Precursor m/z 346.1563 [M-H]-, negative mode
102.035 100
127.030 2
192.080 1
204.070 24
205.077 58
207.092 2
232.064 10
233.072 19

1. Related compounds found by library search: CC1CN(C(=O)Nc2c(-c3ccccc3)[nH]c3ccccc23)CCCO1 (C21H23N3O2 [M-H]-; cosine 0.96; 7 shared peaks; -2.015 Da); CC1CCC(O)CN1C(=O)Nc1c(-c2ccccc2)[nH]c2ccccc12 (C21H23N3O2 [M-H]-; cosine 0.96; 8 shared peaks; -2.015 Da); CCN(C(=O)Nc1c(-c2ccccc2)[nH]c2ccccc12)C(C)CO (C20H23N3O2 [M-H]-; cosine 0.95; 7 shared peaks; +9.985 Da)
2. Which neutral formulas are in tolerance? C21H21N3O2 (+0.6 ppm), C11H27FN3O6P (+4.1 ppm), C16H21F4N3O (+4.3 ppm), C15H29ClF3NS (-7.4 ppm), C17H17N9 (+8.3 ppm); 52 CHNOPSFCl formulas within 10 ppm
3. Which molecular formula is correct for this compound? C21H21N3O2
4. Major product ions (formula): 233.072 C15H9N2O-, 232.064 C15H8N2O-, 205.077 C14H9N2-, 102.035 C7H4N-
5. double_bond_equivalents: 13
6. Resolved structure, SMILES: O=C(Nc1c(-c2ccccc2)[nH]c2ccccc12)N1CC2C(CO)C2C1
7. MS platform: Bruker timsTOF Pro 2
8. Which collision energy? 60 eV
9. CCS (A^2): 181.9
